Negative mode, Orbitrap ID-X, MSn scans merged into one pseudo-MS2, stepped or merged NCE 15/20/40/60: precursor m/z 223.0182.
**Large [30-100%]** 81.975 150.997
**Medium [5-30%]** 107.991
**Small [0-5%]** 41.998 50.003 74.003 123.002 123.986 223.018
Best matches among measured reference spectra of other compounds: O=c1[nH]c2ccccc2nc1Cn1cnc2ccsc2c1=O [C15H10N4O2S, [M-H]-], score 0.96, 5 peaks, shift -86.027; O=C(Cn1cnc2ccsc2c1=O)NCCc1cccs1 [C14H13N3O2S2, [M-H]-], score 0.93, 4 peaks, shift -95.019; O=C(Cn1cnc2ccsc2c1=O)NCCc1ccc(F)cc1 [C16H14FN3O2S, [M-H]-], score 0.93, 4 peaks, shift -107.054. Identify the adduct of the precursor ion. [M-H]-. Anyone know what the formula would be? C9H8N2O3S. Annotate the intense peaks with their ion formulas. 150.997 C6H3N2OS-; 41.998 CNO-. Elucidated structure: OC(=O)CCn1cnc2ccsc2c1=O.
